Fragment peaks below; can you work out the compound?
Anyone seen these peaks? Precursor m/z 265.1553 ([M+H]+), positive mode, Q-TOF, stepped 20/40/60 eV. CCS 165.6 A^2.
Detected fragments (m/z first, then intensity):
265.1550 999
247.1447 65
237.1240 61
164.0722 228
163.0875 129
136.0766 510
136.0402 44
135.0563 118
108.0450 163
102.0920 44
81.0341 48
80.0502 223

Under [M+H]+, neutral M equals 265.1553 - 1.0073 = 264.1480 Da.
Candidate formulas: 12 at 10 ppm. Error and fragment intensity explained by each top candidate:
C14H20N2O3 +2.4 ppm, 86%
C8H21N6O2P +6.3 ppm, 49%
C7H17FN8O2 +8.2 ppm, 66%
Fragment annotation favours C14H20N2O3, with a +2.4 ppm error and RDBE of 6.
Interpreting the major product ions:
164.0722 C9H10NO2+, loss of C5H11NO
163.0875 C9H11N2O+, loss of C5H10O2
136.0766 C8H10NO+, loss of C6H11NO2
108.0450 C6H6NO+, loss of C8H15NO2
80.0502 C5H6N+, loss of C9H15NO3
Q: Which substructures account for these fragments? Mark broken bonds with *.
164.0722 *C(=O)Cc1cccc(OCC)n1
136.0766 *Cc1cccc(OCC)n1
Result: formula C14H20N2O3, SMILES CCOc1cccc(CC(=O)NC2CC(CO)C2)n1
